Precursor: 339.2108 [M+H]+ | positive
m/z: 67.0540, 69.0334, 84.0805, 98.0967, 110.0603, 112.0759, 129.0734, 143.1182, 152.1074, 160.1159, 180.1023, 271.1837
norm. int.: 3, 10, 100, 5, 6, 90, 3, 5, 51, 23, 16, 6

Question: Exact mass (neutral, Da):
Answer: 338.2028
Question: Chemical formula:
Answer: C18H30N2O2S
Question: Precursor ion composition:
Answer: C18H31N2O2S+
Question: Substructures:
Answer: amide, thioether, piperidine
Question: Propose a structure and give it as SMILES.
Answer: CCSC1CCC(N(C)C(=O)C2CCCN(C(=O)C3CC3)C2)C1
Question: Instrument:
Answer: Bruker timsTOF Pro 2
Question: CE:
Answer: 40 eV
Question: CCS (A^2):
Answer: 186.7
